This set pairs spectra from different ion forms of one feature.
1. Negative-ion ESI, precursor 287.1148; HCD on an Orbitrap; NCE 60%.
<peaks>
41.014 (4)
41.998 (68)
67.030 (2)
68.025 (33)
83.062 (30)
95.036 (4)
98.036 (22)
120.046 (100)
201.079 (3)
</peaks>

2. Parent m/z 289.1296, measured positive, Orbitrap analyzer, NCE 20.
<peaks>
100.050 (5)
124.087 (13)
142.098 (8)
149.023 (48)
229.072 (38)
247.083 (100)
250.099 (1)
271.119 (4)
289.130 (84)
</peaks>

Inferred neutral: 288.1221 from 287.1148 as [M-H]-, 288.1223 from 289.1296 as [M+H]+
Formula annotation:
C14H16N4O3
Fragmentation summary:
from the [M-H]- precursor, 201.079 C10H9N4O-; 120.046 C7H6NO-; 95.036 C3H3N4-; 68.025 C2H2N3-; 41.998 CNO-
Proposed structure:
CC(C)n1ncnc1CNC(=O)c1cccc(C(=O)O)c1
